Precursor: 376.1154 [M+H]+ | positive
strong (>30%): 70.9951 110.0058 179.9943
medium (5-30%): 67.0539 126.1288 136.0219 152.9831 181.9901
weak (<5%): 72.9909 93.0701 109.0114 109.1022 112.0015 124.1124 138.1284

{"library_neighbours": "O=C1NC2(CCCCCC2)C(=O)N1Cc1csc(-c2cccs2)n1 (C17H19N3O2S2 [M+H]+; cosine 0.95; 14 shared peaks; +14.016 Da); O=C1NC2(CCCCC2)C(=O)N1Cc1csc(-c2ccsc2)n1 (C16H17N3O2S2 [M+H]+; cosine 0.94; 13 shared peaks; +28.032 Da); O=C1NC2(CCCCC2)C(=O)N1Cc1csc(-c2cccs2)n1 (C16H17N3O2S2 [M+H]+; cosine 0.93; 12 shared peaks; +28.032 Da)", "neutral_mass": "375.1075", "formula": "C18H21N3O2S2", "smiles": "CCC1CCC2(CC1)NC(=O)N(Cc1csc(-c3cccs3)n1)C2=O", "instrument": "Bruker timsTOF Pro 2", "collision_energy": "60 eV", "ccs": "190.8"}
